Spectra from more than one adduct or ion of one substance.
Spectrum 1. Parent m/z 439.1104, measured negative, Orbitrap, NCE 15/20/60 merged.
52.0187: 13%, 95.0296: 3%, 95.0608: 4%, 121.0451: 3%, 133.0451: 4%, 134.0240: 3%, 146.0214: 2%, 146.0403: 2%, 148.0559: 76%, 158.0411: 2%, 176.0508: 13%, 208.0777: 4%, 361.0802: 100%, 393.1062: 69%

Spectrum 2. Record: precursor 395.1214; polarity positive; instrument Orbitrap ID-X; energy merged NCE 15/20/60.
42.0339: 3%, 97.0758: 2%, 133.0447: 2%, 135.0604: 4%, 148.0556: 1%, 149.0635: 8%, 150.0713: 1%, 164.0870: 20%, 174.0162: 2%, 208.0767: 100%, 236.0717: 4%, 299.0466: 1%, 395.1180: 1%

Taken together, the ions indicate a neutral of 394.1122 from 439.1104 as [M+HCOO]-; 394.1141 from 395.1214 as [M+H]+.
{"formula": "C19H17F3N2O4", "fragments": "from the [M+HCOO]- precursor, 393.1062 C19H16F3N2O4-; 361.0802 C18H12F3N2O3-; 148.0559 C9H7FN-; 133.0451 C9H6F-; 52.0187 C3H2N-", "smiles": "COC(=O)N1CCc2ccc(F)cc2C1C(=O)Nc1cccc(OC(F)F)c1"}
